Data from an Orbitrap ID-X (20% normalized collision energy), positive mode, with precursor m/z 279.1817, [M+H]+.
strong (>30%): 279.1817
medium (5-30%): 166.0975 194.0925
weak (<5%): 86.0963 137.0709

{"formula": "C14H22N4O2", "smiles": "Cn1cncc1CCC(=O)NCC(=O)N1CCCCC1"}
